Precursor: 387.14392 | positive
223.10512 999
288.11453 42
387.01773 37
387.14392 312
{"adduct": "[M+H]+", "formula": "C17H18F4N4O2", "fragments": "288.11453 C15H15FN3O2+; 223.10512 C9H14F3N2O+", "smiles": "O=C(NCC(F)(F)F)C1CCN(Cc2noc(-c3ccc(F)cc3)n2)CC1", "instrument": "Orbitrap ID-X", "collision_energy": "20% (normalized)"}
